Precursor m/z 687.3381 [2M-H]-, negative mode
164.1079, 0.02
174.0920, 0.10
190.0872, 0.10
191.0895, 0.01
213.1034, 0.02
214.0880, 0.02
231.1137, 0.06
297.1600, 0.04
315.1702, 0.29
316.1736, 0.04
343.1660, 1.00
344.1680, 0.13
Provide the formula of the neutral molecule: C19H24N2O4. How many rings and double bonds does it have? 9. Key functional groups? amide, phenol, benzene ring. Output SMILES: CC(C)(C)c1cccc(NC(=O)c2coc(C3CCOCC3)n2)c1O. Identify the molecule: N-(3-tert-butyl-2-hydroxyphenyl)-2-(oxan-4-yl)-1,3-oxazole-4-carboxamide. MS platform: Bruker timsTOF Pro 2. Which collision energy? 60 eV. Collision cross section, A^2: 264.1.
